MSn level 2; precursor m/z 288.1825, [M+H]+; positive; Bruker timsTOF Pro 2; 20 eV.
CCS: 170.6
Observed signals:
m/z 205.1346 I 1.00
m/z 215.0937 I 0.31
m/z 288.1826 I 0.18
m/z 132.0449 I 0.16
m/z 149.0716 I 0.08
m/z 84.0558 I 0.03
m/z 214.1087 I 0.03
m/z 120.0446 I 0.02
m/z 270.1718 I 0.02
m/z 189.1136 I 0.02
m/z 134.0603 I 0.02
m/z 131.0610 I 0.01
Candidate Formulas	C12H22FN5O2 (-1.8 ppm), C15H21N5O (+2.1 ppm), C9H23F2N5O3 (-5.8 ppm), C14H25NO5 (+6.8 ppm), C12H25N5OS (-9.6 ppm); 10 CHNOPSFCl formulas within 10 ppm
Formula	C15H21N5O
Smiles	CCC(C)NC(=O)c1ccccc1NCc1nncn1C
